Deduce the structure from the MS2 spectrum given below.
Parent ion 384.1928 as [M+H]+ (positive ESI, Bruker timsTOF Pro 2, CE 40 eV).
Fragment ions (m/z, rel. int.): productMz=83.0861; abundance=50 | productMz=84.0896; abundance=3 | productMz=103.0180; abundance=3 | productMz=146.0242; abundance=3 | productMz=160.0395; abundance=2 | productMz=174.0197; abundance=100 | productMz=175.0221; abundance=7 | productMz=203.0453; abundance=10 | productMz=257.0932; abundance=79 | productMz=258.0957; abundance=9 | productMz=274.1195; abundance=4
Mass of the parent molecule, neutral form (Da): 383.1845
What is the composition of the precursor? C21H26N3O4+
Annotate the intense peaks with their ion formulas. 257.0932 C14H13N2O3+; 174.0197 C9H4NO3+; 83.0861 C6H11+
Formula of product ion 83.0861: C6H11+
The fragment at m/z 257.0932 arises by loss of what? C7H13NO
What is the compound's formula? C21H25N3O4
How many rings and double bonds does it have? 11
Which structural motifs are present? amide; imide; benzene ring; piperidine
Enter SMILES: O=C1NC(=O)c2cc(C(=O)N3CCC(NC(=O)C4CCCCC4)CC3)ccc21
